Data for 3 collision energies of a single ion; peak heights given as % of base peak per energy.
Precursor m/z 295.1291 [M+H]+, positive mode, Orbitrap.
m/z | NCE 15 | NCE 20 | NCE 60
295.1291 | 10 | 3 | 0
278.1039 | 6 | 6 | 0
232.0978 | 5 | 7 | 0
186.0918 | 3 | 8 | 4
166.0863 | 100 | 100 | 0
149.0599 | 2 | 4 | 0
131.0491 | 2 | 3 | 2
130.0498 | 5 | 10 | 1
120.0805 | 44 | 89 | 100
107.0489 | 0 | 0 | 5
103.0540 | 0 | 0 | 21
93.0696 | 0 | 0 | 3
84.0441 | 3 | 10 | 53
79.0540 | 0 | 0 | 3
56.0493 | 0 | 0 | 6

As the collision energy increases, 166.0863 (C9H12NO2+) gives way to 120.0805 (C8H10N+) as the dominant ion.
fragments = 166.0863 C9H12NO2+; 120.0805 C8H10N+; 103.0540 C8H7+; 84.0441 C4H6NO+
formula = C14H18N2O5
class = Organic acids and derivatives > Carboxylic acids and derivatives > Amino acids, peptides, and analogues
smiles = NC(CCC(=O)NC(Cc1ccccc1)C(=O)O)C(=O)O
name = H-gamma-glu-phe-oh
reported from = Allium sativum, Allium cepa
